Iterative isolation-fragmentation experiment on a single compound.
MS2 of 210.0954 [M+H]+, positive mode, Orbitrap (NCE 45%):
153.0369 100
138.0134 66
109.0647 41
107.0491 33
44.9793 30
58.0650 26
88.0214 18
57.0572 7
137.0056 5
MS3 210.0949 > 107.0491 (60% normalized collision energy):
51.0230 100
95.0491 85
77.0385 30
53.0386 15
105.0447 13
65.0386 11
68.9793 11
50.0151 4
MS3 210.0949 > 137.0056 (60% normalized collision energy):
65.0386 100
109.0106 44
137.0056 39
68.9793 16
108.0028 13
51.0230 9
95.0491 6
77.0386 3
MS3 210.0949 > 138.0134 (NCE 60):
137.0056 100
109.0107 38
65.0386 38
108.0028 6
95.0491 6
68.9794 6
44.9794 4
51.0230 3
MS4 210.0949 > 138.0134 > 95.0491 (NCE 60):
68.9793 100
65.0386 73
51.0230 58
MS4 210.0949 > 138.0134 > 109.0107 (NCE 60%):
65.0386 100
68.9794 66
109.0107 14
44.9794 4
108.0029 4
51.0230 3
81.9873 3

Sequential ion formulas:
C11H16NOS+ -(C4H9NS)-> C7H7O+
C11H16NOS+ -(C4H11N)-> C7H5OS+
C11H16NOS+ -(C4H10N)-> C7H6OS+ -(CHO)-> C6H5S+
Formula	C11H15NOS
Class	Benzothiazepines
Smiles	COc1ccc2c(c1)CN(C)CCS2
